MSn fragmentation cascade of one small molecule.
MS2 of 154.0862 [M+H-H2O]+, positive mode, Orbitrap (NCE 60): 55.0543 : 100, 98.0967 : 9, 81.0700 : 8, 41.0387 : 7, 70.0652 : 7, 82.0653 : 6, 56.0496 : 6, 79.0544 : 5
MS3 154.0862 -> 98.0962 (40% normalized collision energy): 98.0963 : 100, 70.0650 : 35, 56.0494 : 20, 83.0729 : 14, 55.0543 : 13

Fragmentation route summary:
C8H12NO2+ -(C2O2)-> C6H12N+
Formula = C8H13NO3
Smiles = O=C(O)CC1CCCCNC1=O
Name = 2-(2-oxoazepan-3-yl)acetic acid
